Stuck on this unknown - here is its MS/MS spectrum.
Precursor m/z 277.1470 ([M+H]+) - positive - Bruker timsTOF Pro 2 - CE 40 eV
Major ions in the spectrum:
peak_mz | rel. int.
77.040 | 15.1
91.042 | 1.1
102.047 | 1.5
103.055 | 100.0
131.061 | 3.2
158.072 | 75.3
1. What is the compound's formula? C14H17FN4O
2. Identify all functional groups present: alcohol; tertiary amine; benzene ring; pyrrolidine
3. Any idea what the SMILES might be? OCC1CC(F)CN1Cc1cnn(-c2ccccc2)n1
4. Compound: [(2S,4S)-4-fluoro-1-[(2-phenyl-2H-1,2,3-triazol-4-yl)methyl]pyrrolidin-2-yl]methanol
